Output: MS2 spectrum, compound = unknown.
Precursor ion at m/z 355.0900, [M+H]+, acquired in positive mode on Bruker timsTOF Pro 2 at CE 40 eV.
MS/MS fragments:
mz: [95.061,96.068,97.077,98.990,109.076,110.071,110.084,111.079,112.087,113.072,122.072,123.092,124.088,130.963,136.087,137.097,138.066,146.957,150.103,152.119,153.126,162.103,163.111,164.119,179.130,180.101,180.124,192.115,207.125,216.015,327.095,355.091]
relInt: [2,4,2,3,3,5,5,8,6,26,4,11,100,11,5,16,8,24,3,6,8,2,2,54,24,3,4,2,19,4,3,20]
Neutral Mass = 354.0820
Precursor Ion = C14H19N4O3S2+
Formula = C14H18N4O3S2
Rdbe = 8
Smiles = Cc1cc(N2CCCC(NS(=O)(=O)c3cccs3)C2=O)n(C)n1
Name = N-[1-(1,3-dimethyl-1H-pyrazol-5-yl)-2-oxopiperidin-3-yl]thiophene-2-sulfonamide
